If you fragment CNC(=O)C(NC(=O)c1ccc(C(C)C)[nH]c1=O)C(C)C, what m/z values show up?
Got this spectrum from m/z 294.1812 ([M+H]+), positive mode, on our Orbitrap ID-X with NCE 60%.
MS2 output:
strong (>30%): 182.0813
medium (5-30%): 164.0707 136.0756 93.0696
weak (<5%): 167.0578 108.0806 96.0805
